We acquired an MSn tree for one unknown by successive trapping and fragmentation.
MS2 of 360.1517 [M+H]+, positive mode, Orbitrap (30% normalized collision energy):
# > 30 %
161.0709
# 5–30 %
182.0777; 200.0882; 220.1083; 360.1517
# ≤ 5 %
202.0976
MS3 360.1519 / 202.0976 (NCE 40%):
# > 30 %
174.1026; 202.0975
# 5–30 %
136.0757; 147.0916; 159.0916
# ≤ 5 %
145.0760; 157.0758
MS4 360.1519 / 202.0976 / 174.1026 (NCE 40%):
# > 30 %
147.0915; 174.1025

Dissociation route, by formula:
C19H20F2N3O2+, minus C8H8F2O gives C11H12N3O+, minus CO gives C10H12N3+
What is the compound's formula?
C19H19F2N3O2
Identify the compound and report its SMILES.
O=C(Nc1ccc2c(n1)CCC2)N1CC(O)CC1c1ccc(F)c(F)c1
